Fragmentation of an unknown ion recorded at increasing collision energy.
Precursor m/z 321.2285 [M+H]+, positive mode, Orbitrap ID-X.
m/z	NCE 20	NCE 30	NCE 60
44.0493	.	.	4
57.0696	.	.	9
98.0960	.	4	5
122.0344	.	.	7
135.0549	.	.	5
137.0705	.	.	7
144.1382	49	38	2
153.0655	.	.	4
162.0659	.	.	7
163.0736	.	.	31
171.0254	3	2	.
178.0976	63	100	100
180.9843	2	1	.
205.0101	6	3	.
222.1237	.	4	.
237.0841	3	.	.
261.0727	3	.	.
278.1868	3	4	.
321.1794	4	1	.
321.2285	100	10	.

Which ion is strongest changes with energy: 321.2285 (C17H29N4O2+) at the low end, 178.0976 (C9H12N3O+) at the high end.
{"formula": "C17H28N4O2", "smiles": "CCOCC1CCCN(C(=O)Nc2cnc(C(C)(C)C)nc2)C1"}
